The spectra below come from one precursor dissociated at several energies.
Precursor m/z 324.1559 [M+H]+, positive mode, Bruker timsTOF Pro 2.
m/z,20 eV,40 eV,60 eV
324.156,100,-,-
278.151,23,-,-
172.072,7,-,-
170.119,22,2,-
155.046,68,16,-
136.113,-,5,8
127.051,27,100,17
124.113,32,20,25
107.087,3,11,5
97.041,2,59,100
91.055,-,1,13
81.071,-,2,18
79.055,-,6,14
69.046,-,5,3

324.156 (C15H22N3O5+) rules the low-energy spectrum, and 97.041 (C4H5N2O+) rules the high-energy one.
FRAGMENTS: 278.151 C14H20N3O3+; 170.119 C9H16NO2+; 155.046 C6H7N2O3+; 127.051 C5H7N2O2+; 124.113 C8H14N+; 107.087 C8H11+; 97.041 C4H5N2O+; 91.055 C7H7+
FORMULA: C15H21N3O5
SMILES: Cc1noc(COCC(=O)N2C(C(=O)O)CC3CCCCC32)n1
